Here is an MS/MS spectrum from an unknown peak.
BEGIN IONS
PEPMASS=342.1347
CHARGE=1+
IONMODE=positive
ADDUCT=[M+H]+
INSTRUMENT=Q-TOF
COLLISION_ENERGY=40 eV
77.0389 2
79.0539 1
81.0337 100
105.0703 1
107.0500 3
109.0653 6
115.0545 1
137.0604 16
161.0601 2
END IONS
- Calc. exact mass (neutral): 341.1263
- Looking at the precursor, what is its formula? C19H20NO5+
- Identify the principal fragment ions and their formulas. 137.0604 C8H9O2+, 109.0653 C7H9O+, 81.0337 C5H5O+
- Assign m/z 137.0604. C8H9O2+
- The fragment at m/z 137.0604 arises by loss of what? C11H11NO3
- Diagnostic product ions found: 77.0389 = phenyl
- Anyone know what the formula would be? C19H19NO5
- Calc. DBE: 11
- Functional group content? amide; methoxy; benzene ring; furan
- Annotated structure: COc1ccc(OCC(=O)N(Cc2ccco2)Cc2ccco2)cc1
